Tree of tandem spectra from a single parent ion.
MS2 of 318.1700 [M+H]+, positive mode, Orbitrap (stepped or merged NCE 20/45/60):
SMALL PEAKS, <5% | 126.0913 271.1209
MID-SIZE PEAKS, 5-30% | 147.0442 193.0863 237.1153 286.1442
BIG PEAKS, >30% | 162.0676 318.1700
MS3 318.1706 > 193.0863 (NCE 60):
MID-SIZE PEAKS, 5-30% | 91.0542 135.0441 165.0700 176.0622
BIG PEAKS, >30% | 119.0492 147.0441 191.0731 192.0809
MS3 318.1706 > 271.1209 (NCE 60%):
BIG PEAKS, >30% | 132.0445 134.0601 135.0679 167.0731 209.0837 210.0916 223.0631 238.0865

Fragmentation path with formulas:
C18H24NO4+ -(C7H11NO)-> C11H13O3+
C18H24NO4+ -(C2H7O)-> C16H17NO3+
1. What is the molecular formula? C18H23NO4
2. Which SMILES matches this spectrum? COc1cc2c(cc1OC)C1C(O)C(OC)C=C3CCN(C2)C31
3. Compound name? Galanthine
